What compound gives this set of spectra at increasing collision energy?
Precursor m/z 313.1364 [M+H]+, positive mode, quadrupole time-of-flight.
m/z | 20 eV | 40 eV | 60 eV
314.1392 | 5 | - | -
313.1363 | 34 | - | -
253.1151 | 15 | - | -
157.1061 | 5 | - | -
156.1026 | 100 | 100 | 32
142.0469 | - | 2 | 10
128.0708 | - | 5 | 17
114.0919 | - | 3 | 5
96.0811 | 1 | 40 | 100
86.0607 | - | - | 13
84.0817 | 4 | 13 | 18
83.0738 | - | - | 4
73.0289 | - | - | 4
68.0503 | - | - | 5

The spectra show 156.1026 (C8H14NO2+) as the strongest signal at low energy, with 96.0811 (C6H10N+) taking its place at high energy.
{"fragments": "253.1151 C13H15F2N2O+; 156.1026 C8H14NO2+; 142.0469 C7H6F2N+; 128.0708 C6H10NO2+; 96.0811 C6H10N+; 86.0607 C4H8NO+; 84.0817 C5H10N+", "formula": "C15H18F2N2O3", "smiles": "C(=O)(O)CCN1CCCCC1C(=O)Nc1cc(F)cc(F)c1"}
